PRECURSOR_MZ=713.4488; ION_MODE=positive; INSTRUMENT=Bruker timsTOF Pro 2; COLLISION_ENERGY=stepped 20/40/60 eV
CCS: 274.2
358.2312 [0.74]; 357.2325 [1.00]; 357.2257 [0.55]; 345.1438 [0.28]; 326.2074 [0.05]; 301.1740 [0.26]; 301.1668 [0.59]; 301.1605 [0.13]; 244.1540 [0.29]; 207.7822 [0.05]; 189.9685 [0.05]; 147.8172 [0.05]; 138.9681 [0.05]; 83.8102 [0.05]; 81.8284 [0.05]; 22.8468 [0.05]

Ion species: [2M+H]+. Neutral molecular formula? C20H28N4O2. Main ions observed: 301.1668 C16H21N4O2+. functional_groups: amide; pyridine; piperidine; pyrazole. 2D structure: CCn1cc(C2CCN(C(=O)c3cccnc3OCC(C)C)CC2)cn1. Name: 3-[4-(1-ethyl-1H-pyrazol-4-yl)piperidine-1-carbonyl]-2-(2-methylpropoxy)pyridine.
